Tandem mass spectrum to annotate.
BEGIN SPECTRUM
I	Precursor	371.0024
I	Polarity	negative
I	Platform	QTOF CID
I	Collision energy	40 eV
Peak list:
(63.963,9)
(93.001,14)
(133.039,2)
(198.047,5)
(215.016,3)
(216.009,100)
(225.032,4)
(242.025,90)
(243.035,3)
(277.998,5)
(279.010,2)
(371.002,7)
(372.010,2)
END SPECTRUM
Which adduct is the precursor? [M-H]-. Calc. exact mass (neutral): 372.0102. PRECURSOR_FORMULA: C15H13Cl2N2O3S-. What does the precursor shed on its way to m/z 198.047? C7H3Cl2O. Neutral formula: C15H14Cl2N2O3S. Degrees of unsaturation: 9. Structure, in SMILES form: c1(Cl)cc(Cl)ccc1C(=O)Nc1ccc(NS(=O)(=O)CC)cc1.
